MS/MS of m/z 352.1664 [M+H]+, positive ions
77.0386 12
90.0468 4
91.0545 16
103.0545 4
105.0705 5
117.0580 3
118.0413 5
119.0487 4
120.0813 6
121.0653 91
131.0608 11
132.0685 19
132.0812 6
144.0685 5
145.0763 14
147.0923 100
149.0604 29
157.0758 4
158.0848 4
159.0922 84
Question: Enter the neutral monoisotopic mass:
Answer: 351.1583
Question: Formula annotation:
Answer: C20H21N3O3
Question: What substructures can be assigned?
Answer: ester; amide; methoxy; benzene ring; imidazole
Question: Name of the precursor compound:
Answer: methyl 4-{[2-(5,6-dimethyl-1H-1,3-benzodiazol-1-yl)acetamido]methyl}benzoate
Question: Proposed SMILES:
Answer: COC(=O)c1ccc(CNC(=O)Cn2cnc3cc(C)c(C)cc32)cc1
Question: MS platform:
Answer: Bruker timsTOF Pro 2
Question: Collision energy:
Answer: 60 eV
Question: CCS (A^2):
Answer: 187.7
